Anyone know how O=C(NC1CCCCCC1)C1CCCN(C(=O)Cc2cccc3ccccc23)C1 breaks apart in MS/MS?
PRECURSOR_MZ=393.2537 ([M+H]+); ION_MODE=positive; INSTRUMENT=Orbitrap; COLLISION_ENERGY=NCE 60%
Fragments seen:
strong (>30%): 84.0803 111.0912 112.0753 141.0694
medium (5-30%): 55.0540 56.0492 69.0695 97.1007 114.1273 129.1018 225.1961
weak (<5%): 82.0648 100.0752 126.1272 196.1692 234.1276 252.1381
